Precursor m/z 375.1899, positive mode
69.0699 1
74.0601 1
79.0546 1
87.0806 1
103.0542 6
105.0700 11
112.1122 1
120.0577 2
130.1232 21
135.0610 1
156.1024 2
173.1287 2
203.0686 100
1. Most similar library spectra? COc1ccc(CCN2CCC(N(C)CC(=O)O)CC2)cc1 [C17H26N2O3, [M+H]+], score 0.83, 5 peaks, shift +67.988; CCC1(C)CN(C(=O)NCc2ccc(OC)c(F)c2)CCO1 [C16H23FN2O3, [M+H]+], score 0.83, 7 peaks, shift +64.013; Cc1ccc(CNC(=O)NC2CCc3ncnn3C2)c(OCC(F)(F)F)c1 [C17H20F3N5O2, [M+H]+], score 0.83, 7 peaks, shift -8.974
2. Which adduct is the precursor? [M+H]+
3. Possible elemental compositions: C18H25F3N2O3 (+2.4 ppm), C16H22N8O3 (+3.0 ppm), C22H28FO2P (+4.1 ppm), C21H22N6O (-7.7 ppm); 74 CHNOPSFCl formulas within 10 ppm
4. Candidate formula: C18H25F3N2O3
5. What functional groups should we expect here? urea; benzene ring; morpholine; trifluoromethyl
6. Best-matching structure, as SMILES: CCC1(C)CN(C(=O)NC(C)c2ccc(OCC(F)(F)F)cc2)CCO1
7. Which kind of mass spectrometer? Bruker timsTOF Pro 2
8. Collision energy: 40 eV
9. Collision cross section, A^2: 191.4
